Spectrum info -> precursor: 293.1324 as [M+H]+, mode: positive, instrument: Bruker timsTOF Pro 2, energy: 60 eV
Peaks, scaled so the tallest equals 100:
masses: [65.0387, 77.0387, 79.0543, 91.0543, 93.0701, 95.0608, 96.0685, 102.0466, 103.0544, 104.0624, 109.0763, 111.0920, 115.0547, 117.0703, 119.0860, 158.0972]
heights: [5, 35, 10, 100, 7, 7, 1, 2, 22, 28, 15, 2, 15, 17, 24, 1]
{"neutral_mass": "292.1245", "precursor_ion": "C15H21N2O2S+", "fragments": "119.0860 C9H11+, 117.0703 C9H9+, 109.0763 C6H9N2+, 104.0624 C8H8+, 103.0544 C8H7+, 95.0608 C5H7N2+, 77.0387 C6H5+", "diagnostic_ions": "77.0387 = phenyl", "formula": "C15H20N2O2S", "rdbe": "7", "groups": "benzene ring, imidazole", "smiles": "CCc1nc(C)cn1S(=O)(=O)c1ccc(C)c(C)c1C"}
